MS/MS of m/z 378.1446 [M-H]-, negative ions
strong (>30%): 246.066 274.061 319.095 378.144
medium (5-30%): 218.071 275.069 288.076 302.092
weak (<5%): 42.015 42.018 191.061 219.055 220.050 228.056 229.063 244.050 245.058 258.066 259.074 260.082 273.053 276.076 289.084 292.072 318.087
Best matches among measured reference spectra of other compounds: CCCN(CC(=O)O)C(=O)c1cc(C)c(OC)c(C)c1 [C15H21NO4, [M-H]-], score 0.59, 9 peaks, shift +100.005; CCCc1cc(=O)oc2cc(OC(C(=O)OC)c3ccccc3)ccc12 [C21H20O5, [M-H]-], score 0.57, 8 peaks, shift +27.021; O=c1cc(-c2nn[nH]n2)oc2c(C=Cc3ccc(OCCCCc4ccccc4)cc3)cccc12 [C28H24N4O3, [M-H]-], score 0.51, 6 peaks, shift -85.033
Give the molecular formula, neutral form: C21H21N3O4
Give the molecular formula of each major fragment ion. 288.076 C17H10N3O2-, 274.061 C16H8N3O2-, 246.066 C15H8N3O-
What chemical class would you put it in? Diazanaphthalenes / Benzodiazines
Structural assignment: C#Cc1cccc(Nc2ncnc3cc(OCCOC)c(OCCO)cc23)c1
MS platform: Orbitrap ID-X
Which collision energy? NCE 20/30/60 merged
